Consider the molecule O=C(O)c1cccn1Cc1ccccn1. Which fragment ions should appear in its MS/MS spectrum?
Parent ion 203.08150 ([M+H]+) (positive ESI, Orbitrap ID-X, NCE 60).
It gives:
#mz | relative abundance | Annotation
65.03866 | 55 | C5H5+
80.04962 | 24 | C5H6N+
92.04967 | 41 | C6H6N+
93.05754 | 5 | C6H7N+
110.06036 | 100 | C6H8NO+
117.05770 | 6 | 
130.06561 | 9 | 
156.06885 | 4 | C10H8N2+
